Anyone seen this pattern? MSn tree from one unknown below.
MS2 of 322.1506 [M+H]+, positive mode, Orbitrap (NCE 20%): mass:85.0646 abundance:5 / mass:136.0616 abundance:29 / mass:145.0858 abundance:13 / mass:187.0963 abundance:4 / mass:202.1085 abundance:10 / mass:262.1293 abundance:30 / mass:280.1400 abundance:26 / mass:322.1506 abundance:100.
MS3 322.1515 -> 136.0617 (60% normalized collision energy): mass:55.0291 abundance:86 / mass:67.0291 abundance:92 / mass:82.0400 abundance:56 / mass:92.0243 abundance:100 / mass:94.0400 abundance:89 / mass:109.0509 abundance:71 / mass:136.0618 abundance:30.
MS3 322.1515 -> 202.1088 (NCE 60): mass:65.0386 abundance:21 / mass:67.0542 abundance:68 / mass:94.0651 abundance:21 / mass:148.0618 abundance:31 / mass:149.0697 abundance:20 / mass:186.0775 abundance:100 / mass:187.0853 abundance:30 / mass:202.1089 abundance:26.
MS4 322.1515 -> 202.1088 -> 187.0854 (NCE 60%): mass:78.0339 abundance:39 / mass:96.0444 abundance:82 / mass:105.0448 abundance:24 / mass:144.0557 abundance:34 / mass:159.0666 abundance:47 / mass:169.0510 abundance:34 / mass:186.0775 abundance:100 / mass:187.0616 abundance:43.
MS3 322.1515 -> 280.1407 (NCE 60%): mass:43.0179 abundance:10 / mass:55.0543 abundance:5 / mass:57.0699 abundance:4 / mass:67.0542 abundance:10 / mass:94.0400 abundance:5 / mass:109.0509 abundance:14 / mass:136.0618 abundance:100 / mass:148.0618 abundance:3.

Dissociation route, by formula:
C14H20N5O4+ -(C9H14O4)-> C5H6N5+
C14H20N5O4+ -(C4H8O4)-> C10H12N5+ -(CH3)-> C9H9N5+
C14H20N5O4+ -(C2H2O)-> C12H18N5O3+
formula	C14H19N5O4
class	Organoheterocyclic compounds > Imidazopyrimidines > Purines and purine derivatives
smiles	CC(=O)OCC(CCn1cnc2cnc(N)nc21)COC(C)=O
name	famciclovir
